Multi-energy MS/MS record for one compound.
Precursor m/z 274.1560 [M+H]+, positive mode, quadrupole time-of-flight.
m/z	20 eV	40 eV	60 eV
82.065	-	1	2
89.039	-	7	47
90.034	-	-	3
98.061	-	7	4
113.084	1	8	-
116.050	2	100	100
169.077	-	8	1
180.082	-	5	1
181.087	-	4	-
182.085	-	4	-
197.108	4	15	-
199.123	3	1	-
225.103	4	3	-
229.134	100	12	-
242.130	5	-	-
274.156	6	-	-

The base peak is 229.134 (C14H17N2O+) when the collision energy is low and 116.050 (C8H6N+) when it is high.
Exercise: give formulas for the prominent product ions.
229.134 C14H17N2O+; 197.108 C13H13N2+; 116.050 C8H6N+; 89.039 C7H5+
Provide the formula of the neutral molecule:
C15H19N3O2
Name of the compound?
1-[(2-cyanophenyl)methyl]-2-(methoxymethyl)pyrrolidine-2-carboxamide
Which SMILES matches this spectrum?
COCC1(C(N)=O)CCCN1Cc1ccccc1C#N
